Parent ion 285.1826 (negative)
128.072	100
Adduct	[M-H]-
Neutral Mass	286.1893
Candidate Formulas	C14H26N2O4 (+2.2 ppm), C12H23FN6O (-6.5 ppm), C14H26F4O (-7.3 ppm); 7 CHNOPSFCl formulas within 10 ppm
Formula	C14H26N2O4
Smiles	C1(C)(C(=O)O)CCN(C(=O)NCC(CC)(CC)OC)C1
Name	1-[(2-ethyl-2-methoxybutyl)carbamoyl]-3-methylpyrrolidine-3-carboxylic acid
Instrument	Bruker timsTOF Pro 2
Collision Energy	40 eV
Ccs	192.3
